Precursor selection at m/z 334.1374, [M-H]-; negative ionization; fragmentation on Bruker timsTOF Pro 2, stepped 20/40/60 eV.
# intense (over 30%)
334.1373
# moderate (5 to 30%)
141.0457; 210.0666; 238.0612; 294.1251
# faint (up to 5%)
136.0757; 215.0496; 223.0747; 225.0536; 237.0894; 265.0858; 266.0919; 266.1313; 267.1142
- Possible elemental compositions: C17H19F2N3O2 (+0.4 ppm), C11H25Cl2F2N5 (-2.5 ppm), C10H16F3N9O (+5.0 ppm), C9H24ClF2N7S (-7.1 ppm), C14H23F2N3O2S (-9.6 ppm); 44 CHNOPSFCl formulas within 10 ppm
- Proposed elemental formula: C17H19F2N3O2
- Assign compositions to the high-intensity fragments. 294.1251 C17H16N3O2-; 238.0612 C13H8N3O2-; 141.0457 C9H5N2-
- Elucidated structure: CCC1CCC(C(=O)Nc2cnn(-c3ccccc3)c2C(F)F)O1
